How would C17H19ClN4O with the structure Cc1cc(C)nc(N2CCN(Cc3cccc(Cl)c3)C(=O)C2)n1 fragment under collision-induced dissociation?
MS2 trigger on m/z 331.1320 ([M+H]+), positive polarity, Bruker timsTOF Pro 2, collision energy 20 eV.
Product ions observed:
    mz=125.016 int=3
    mz=150.103 int=7
    mz=164.083 int=3
    mz=164.119 int=38
    mz=178.122 int=2
    mz=205.109 int=5
    mz=303.138 int=40
    mz=331.132 int=100
Ion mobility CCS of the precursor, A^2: 171.8
